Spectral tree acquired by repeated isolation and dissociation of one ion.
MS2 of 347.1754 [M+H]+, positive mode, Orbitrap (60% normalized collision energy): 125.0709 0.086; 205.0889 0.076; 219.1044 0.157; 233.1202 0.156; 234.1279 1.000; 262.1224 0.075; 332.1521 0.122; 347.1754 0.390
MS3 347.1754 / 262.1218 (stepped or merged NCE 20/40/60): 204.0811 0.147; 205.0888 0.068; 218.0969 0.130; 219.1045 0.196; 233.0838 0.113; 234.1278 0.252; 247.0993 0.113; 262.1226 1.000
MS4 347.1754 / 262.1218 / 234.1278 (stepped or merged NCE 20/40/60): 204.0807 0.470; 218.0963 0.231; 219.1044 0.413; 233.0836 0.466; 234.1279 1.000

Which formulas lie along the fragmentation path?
C22H23N2O2+, minus C4H7NO gives C18H16NO+, minus CO gives C17H16N+
{"formula": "C22H22N2O2", "name": "2-(4-ethylphenyl)-4-(4-morpholinylcarbonyl)quinoline", "smiles": "CCc1ccc(-c2cc(C(=O)N3CCOCC3)c3ccccc3n2)cc1"}
